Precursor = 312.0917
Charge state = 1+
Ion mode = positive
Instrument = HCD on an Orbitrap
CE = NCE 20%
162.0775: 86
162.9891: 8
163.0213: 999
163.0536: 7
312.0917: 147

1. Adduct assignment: [M+H]+
2. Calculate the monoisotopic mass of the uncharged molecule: 311.0841
3. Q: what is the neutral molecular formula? C15H13N5OS
4. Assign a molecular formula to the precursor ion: C15H14N5OS+
5. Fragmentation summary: 163.0213 C9H7OS+; 162.0775 C7H8N5+
6. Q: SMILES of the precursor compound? Cn1ncc2c(NCc3cc(-c4ccoc4)cs3)ncnc21
